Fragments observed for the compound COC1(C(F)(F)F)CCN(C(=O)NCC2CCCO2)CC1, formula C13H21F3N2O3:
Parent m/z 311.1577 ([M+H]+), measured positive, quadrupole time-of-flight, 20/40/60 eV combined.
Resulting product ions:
Peak m/z:
103.0357; 115.0357; 132.0622; 152.0685; 166.0841; 184.0947; 210.0738; 311.1582
abundance:
8; 8; 10; 14; 14; 33; 38; 100
annotation:
C5H5F2+; C6H5F2+; C6H8F2N+; C6H9F3N+; C7H11F3N+; C7H13F3NO+; C8H11F3NO2+; C13H22F3N2O3+
Collision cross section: 167.7
